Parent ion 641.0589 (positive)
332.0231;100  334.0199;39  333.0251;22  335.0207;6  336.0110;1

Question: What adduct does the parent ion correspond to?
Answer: [2M+Na]+
Question: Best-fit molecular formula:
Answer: C13H12ClN3O2S
Question: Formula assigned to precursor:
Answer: C26H24Cl2N6NaO4S2+
Question: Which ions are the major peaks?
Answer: 332.0231 C13H12ClN3NaO2S+
Question: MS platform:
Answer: Bruker timsTOF Pro 2
Question: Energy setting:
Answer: 60 eV
Question: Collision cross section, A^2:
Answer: 248.8
